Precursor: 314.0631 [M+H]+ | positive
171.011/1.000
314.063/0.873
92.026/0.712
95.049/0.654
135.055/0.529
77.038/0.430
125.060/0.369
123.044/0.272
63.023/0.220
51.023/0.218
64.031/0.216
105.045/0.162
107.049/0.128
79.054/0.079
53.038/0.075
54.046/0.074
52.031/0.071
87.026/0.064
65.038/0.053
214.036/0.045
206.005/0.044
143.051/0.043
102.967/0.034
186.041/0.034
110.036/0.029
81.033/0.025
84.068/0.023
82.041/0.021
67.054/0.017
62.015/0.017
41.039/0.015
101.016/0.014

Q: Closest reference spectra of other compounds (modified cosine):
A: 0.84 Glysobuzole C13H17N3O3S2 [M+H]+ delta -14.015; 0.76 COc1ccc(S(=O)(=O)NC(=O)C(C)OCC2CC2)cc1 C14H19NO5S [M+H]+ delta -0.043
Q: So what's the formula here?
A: C12H15N3O3S2
Q: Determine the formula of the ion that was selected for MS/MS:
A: C12H16N3O3S2+
Q: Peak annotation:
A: 171.011 C7H7O3S+; 95.049 C6H7O+; 92.026 C6H4O+
Q: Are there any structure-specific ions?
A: 77.038 = phenyl
Q: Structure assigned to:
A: N-(5-isopropyl-1,3,4-thiadiazol-2-yl)-4-methoxybenzenesulfonamide
Q: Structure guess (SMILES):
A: COc1ccc(S(=O)(=O)Nc2nnc(C(C)C)s2)cc1
Q: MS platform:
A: Orbitrap ID-X, MSn scans merged into one pseudo-MS2
Q: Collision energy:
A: stepped or merged NCE 20/30/40/60
